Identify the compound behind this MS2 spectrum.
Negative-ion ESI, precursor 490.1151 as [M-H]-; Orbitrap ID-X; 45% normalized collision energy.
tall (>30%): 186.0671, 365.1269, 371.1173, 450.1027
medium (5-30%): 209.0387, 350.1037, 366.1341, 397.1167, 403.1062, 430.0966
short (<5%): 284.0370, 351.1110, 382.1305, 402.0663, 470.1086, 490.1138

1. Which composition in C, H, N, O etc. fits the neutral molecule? C22H20F3N5O3S
2. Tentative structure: CS(=O)(=O)c1cccc(CNc2nc(Nc3ccc4c(c3)CCC(=O)N4)ncc2C(F)(F)F)c1
